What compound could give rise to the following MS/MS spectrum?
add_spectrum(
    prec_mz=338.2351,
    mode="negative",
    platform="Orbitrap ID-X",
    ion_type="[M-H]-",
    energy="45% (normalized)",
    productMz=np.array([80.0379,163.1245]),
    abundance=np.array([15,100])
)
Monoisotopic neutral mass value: 339.2423
Which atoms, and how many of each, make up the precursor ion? C20H28N5-
Elemental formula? C20H29N5
List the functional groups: secondary amine; pyridine; pyrrolidine; imidazole
Inferred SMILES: c1cc(CNC(c2ncc[nH]2)C2CCCCC2)cc(N2CCCC2)n1
